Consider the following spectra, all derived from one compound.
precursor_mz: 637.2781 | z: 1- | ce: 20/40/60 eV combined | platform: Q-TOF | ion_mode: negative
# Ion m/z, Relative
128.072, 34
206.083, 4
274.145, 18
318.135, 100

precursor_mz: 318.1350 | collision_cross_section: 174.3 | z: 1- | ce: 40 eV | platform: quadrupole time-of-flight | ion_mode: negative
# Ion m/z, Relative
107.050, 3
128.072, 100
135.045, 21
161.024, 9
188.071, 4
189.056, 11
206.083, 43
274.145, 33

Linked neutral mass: 319.1427 from 637.2781 as [2M-H]-, 319.1423 from 318.1350 as [M-H]-
formula: C17H21NO5
fragments: from the [2M-H]- precursor, 318.135 C17H20NO5-; 274.145 C16H20NO3-; 206.083 C11H12NO3-; 128.072 C6H10NO2-
name: 1-[3-(2,3-dihydro-1,4-benzodioxin-6-yl)propanoyl]piperidine-3-carboxylic acid
smiles: O=C(O)C1CCCN(C(=O)CCc2ccc3c(c2)OCCO3)C1
